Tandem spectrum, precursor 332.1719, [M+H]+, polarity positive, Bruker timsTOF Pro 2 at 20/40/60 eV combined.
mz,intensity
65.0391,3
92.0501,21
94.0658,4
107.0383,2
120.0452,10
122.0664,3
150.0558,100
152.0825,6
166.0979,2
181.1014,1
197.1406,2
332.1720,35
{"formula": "C16H21N5O3", "smiles": "COc1nc(C)ccc1C(=O)N(C)CC1OCCC1c1ncn[nH]1"}
